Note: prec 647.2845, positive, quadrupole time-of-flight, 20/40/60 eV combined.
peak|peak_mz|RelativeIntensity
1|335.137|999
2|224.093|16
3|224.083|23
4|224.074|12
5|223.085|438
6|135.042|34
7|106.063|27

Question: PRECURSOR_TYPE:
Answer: [2M+Na]+
Question: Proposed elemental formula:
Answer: C18H20N2O3
Question: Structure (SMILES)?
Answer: CC(NC(=O)c1ccc(Cn2cccc2)cc1)(C(=O)O)C1CC1
